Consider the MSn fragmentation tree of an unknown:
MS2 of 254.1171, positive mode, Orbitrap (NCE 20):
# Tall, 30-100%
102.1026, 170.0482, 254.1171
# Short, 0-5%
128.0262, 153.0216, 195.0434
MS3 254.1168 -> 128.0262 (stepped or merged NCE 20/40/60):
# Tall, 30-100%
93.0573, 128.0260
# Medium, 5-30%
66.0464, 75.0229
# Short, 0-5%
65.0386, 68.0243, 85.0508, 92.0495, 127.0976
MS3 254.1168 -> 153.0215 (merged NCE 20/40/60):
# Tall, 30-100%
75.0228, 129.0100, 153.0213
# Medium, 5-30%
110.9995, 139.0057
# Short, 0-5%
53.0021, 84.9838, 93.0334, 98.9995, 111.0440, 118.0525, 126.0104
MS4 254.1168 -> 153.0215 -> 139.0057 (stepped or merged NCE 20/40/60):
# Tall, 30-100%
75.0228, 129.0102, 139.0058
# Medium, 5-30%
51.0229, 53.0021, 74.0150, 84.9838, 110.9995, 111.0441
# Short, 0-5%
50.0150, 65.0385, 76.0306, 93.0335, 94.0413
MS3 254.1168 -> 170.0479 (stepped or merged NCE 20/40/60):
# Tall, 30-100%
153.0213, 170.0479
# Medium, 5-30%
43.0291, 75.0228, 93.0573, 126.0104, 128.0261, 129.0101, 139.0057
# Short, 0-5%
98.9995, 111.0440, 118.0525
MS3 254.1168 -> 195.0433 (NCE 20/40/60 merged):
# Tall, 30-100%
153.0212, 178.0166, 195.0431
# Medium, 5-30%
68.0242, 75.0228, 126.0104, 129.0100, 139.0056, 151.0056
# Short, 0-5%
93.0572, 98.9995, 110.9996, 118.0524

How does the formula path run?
C11H17ClN5+ -(C5H10N4)-> C6H7ClN+
C11H17ClN5+ -(C4H11N3)-> C7H6ClN2+ -(CH2)-> C6H4ClN2+
C11H17ClN5+ -(C4H8N2)-> C7H9ClN3+
C11H17ClN5+ -(C3H9N)-> C8H8ClN4+
Adduct: [M+H]+
Formula: C11H16ClN5
Class: Guanidines
Smiles: CC(C)N=C(N)N=C(N)Nc1ccc(Cl)cc1
Name: chlorguanide
